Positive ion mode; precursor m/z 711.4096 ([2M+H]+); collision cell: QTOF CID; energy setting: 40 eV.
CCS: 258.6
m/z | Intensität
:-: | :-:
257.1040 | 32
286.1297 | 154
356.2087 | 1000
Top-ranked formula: C19H25N5O2
What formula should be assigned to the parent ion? C38H51N10O4+
Key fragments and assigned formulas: 356.2087 C19H26N5O2+; 286.1297 C14H16N5O2+; 257.1040 C13H13N4O2+
Tentative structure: CCC(CC)N1CC(C(=O)Nc2cnn(Cc3ccncc3)c2)CC1=O
